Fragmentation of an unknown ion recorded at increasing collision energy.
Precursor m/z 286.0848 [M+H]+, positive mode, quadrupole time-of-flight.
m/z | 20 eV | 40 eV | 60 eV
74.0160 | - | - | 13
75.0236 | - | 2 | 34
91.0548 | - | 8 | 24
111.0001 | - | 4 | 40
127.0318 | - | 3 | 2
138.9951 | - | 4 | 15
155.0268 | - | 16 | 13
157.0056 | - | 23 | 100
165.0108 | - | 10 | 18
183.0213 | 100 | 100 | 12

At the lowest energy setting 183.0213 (C9H8ClO2+) is the base peak; at the highest, 157.0056 (C7H6ClO2+) is.
Main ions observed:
183.0213 C9H8ClO2+, 165.0108 C9H6ClO+, 157.0056 C7H6ClO2+, 155.0268 C8H8ClO+, 138.9951 C7H4ClO+, 111.0001 C6H4Cl+, 91.0548 C7H7+, 75.0236 C6H3+
Top-ranked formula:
C13H16ClNO4
Please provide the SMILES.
O1CCOc2cc(CN(C)C(C)C(=O)O)cc(Cl)c21
